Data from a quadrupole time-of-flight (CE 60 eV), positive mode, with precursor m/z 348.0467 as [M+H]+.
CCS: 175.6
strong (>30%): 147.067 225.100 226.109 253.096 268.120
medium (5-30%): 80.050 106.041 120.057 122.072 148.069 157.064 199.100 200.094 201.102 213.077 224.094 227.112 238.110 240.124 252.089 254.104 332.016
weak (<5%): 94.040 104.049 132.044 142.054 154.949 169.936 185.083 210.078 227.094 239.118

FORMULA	C14H14BrN5O
GROUPS	methoxy, aniline nitrogen, benzene ring, pyrazole, pyrimidine, aryl bromide
NAME	N-(4-bromo-3-methoxyphenyl)-1,6-dimethyl-1H-pyrazolo[3,4-d]pyrimidin-4-amine
SMILES	COc1cc(Nc2nc(C)nc3c2cnn3C)ccc1Br
